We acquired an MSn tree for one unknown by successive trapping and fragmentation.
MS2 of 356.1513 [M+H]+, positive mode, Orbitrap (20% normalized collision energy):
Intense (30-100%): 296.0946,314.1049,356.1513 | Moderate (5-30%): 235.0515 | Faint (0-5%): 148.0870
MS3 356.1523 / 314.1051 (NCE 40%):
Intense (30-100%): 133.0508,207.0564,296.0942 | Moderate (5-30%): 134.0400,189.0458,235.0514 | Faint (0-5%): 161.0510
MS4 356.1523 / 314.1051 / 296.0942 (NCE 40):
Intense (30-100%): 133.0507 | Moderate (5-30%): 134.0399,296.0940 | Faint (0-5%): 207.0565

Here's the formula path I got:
C18H19FN5O2+, minus C3H6 gives C15H13FN5O2+, minus H2O gives C15H11FN5O+
Question: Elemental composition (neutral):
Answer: C18H18FN5O2
Question: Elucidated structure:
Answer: n1(C)cc(N(C(=O)c2nn(-c3ccc(F)cc3)ccc2=O)C(C)C)cn1
